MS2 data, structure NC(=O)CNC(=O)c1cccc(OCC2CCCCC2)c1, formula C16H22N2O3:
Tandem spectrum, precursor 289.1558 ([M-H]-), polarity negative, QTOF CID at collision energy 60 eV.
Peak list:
77.039, 2.2 <C6H5-> | 92.027, 69.7 <C6H4O-> | 93.035, 9.9 <C6H5O-> | 118.029, 6.7 <C7H4NO-> | 120.045, 4.5 <C7H6NO-> | 121.030, 21.3 <C7H5O2-> | 131.037, 8.2 <C8H5NO-> | 146.025, 6.6 <C8H4NO2-> | 148.040, 100.0 <C8H6NO2->
CCS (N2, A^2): 182.8
